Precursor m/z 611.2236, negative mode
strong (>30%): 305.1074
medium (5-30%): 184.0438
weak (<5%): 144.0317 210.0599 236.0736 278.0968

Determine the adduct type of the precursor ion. [2M-H]-. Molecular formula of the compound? C12H12F2N8. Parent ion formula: C24H23F4N16-. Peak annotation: 184.0438 C6H4F2N5-. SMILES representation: C(F)(F)c1cc(N2CC(c3n[nH]c(C)n3)C2)n2ncnc2n1. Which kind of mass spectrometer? Bruker timsTOF Pro 2. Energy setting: stepped 20/40/60 eV. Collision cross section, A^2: 239.7.
